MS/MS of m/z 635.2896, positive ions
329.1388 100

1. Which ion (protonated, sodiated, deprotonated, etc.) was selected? [2M+Na]+
2. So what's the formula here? C15H19FN4O2
3. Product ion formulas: 329.1388 C15H19FN4NaO2+
4. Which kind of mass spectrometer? Bruker timsTOF Pro 2
5. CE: 40 eV
6. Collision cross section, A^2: 243.3
